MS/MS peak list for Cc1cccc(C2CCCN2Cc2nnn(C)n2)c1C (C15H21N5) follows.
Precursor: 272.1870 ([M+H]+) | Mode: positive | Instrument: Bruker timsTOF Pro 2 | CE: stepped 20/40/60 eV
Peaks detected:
91.055/118 "C7H7+"
105.070/140 "C8H9+"
115.055/89 "C9H7+"
117.070/84 "C9H9+"
119.086/171 "C9H11+"
128.063/138 "C10H8+"
129.070/412 "C10H9+"
131.086/150 "C10H11+"
144.094/281 "C11H12+"
159.117/999 "C12H15+"
176.144/169 "C12H18N+"
272.188/345 "C15H22N5+"
